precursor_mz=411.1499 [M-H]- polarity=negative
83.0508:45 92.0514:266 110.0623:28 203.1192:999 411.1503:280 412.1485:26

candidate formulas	C21H24N4O3S (+0.6 ppm), C21H22ClFN6 (-1.6 ppm), C17H23F2N6O2P (-4.0 ppm); 158 CHNOPSFCl formulas within 10 ppm
formula	C21H24N4O3S
smiles	C1CCN(c2nc(CC(=O)N3CCCC(C(=O)Nc4ccccc4)C3)cs2)C1=O
instrument	Bruker timsTOF Pro 2
collision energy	20/40/60 eV combined
ccs	192.0
